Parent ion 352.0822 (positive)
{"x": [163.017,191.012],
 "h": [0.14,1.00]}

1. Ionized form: [M+H]+
2. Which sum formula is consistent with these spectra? C15H9F4N5O
3. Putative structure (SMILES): O=C(Nc1ccccc1-c1nn[nH]n1)c1cccc(C(F)(F)F)c1F
4. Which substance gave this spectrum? 2-fluoro-N-[2-(2H-1,2,3,4-tetrazol-5-yl)phenyl]-3-(trifluoromethyl)benzamide
5. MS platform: Bruker timsTOF Pro 2
6. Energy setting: 40 eV
7. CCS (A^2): 248.9
